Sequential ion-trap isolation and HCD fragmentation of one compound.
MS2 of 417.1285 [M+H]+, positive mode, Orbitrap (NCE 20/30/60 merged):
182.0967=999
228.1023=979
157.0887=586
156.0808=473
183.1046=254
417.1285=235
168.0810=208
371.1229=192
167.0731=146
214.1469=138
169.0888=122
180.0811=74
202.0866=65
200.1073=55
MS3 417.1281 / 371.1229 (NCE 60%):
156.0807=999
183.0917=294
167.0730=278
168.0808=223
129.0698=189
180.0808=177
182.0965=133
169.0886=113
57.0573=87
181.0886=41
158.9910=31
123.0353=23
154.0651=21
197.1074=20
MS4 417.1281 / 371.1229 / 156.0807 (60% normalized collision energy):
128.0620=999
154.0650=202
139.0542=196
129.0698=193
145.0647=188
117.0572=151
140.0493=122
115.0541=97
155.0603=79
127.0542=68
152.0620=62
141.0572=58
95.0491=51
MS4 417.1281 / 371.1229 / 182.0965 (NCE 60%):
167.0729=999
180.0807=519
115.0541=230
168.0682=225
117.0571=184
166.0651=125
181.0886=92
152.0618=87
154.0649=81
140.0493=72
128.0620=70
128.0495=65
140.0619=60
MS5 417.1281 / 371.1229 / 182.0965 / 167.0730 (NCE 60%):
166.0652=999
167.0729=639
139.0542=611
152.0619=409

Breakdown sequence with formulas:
C21H22FN2O4S+, minus CH2O2 gives C20H20FN2O2S+, minus C9H10FNO2S gives C11H10N+
C21H22FN2O4S+, minus CH2O2 gives C20H20FN2O2S+, minus C7H8FNO2S gives C13H12N+, minus CH3 gives C12H9N+
{"formula": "C21H21FN2O4S", "smiles": "CN(C1CCc2c(CC(=O)O)c3ccccc3n2C1)S(=O)(=O)c1ccc(F)cc1"}
